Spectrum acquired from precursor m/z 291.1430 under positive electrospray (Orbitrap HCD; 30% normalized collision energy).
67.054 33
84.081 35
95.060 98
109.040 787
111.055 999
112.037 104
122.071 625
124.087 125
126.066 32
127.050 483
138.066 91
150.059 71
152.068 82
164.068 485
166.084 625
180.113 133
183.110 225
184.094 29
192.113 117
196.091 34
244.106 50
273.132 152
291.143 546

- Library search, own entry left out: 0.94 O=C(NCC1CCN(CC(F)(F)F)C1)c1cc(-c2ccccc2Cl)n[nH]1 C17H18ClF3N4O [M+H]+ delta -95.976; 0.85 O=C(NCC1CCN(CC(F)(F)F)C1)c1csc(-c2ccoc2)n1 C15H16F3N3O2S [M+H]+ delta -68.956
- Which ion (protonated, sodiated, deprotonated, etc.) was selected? [M+H]+
- Which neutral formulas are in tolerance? C12H17F3N4O (+1.0 ppm), C10H14N10O (+1.8 ppm), C14H23FO3S (+1.8 ppm), C9H18F4N4O2 (-3.0 ppm), C10H22N6S2 (+3.4 ppm); 11 CHNOPSFCl formulas within 5 ppm
- Molecular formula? C12H17F3N4O
- What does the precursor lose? H2O (water) to 273.132
- Annotated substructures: amide, tertiary amine, pyrrolidine, pyrazole, trifluoromethyl
- Resolved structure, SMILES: c1c(C(=O)NCC2CCN(CC(F)(F)F)C2)n[nH]c1C
